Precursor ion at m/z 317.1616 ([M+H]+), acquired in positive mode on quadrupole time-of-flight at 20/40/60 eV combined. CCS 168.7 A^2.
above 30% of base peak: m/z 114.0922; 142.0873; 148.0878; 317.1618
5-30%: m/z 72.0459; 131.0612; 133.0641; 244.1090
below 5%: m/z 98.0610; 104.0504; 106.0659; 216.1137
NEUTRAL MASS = 316.1535
FORMULA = C16H20N4O3
PRECURSOR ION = C16H21N4O3+
FRAGMENTS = 148.0878 C8H10N3+, 142.0873 C7H12NO2+, 114.0922 C6H12NO+
GROUPS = amide; pyridine
SMILES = CCc1cccnc1-c1noc(C2CCC(C(=O)N(C)C)O2)n1
